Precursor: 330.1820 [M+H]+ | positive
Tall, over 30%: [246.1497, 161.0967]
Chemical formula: C18H23N3O3. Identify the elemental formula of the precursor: C18H24N3O3+. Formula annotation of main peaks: 246.1497 C15H20NO2+, 161.0967 C11H13O+. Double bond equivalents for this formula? 9. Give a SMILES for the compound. Cc1nnc(C2CC(O)CN2Cc2cccc3c2OC(C)(C)C3)o1. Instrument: Bruker timsTOF Pro 2. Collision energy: 20 eV.
